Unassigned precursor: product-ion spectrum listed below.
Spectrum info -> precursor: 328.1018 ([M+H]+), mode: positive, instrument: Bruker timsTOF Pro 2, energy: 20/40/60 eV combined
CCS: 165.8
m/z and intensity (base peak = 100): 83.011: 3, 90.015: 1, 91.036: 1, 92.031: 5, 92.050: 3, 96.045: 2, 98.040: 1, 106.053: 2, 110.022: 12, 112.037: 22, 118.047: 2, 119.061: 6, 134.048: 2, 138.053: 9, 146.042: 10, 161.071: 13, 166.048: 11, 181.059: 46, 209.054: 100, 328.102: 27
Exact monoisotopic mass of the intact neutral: 327.0943. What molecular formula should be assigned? C13H12F3N5O2. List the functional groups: lactam, benzene ring, trifluoromethyl. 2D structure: n1(C2CCN(CC(F)(F)F)C2=O)nnn(-c2ccccc2)c1=O.
